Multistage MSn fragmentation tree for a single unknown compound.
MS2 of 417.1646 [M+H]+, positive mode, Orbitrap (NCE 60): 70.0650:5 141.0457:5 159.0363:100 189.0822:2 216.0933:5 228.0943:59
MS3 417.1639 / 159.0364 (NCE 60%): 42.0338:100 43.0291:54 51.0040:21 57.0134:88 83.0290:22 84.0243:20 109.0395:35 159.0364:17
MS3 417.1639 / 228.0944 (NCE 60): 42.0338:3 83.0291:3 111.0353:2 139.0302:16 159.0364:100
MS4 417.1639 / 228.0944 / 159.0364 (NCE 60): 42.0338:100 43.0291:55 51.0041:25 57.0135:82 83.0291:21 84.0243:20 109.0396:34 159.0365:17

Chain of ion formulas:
C20H20F3N6O+, minus C14H15FN4 gives C6H5F2N2O+
C20H20F3N6O+, minus C10H8FN3 gives C10H12F2N3O+, minus C4H7N gives C6H5F2N2O+
FORMULA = C20H19F3N6O
SMILES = Cn1cc(C(=O)N2CCN(c3ncnc(-c4ccccc4)c3F)CC2)c(C(F)F)n1
